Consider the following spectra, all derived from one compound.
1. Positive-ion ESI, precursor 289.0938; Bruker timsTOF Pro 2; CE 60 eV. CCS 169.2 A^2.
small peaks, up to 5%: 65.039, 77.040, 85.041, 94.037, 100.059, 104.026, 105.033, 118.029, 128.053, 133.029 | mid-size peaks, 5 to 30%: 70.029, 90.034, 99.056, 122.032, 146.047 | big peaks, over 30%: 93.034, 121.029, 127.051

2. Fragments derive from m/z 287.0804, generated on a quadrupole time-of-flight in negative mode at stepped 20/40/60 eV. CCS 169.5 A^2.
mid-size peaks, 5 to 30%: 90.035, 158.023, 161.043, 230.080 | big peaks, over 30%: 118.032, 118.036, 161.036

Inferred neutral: 288.0865 from 289.0938 as [M+H]+, 288.0877 from 287.0804 as [M-H]-
Formula	C13H12N4O4
Fragments	from the [M-H]- precursor, 230.080 C11H10N4O2-; 161.036 C8H5N2O2-; 118.032 C7H4NO-
Smiles	O=C(COc1ccc(-c2nnco2)cc1)N1CCNC1=O
